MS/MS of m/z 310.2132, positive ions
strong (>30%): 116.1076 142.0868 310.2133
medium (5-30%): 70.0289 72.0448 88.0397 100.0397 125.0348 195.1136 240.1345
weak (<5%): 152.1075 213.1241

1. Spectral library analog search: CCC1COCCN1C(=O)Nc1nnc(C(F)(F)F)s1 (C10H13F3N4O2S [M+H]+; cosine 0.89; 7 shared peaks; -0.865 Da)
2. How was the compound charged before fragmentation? [M+H]+
3. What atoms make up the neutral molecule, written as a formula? C16H27N3O3
4. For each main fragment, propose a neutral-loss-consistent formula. 195.1136 C10H15N2O2+, 142.0868 C7H12NO2+, 125.0348 C5H5N2O2+, 116.1076 C6H14NO+, 88.0397 C3H6NO2+
5. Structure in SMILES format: CCC(CC)c1cc(CNC(=O)N2CCOCC2CC)on1
6. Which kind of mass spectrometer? Bruker timsTOF Pro 2
7. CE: 20 eV
8. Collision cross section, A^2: 181.0
